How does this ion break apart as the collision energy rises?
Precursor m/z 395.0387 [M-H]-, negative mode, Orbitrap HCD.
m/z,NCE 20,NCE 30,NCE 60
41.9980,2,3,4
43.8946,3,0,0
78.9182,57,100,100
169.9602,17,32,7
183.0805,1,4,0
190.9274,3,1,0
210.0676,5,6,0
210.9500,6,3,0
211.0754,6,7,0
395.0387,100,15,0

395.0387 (C20H16BrN2O2-) rules the low-energy spectrum, and 78.9182 (Br-) rules the high-energy one.
Question: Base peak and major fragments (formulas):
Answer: 169.9602 C6H5BrN-, 78.9182 Br-
Question: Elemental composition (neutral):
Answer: C20H17BrN2O2
Question: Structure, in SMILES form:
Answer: c1ccc(C(O)(C(=O)NNc2ccccc2Br)c2ccccc2)cc1
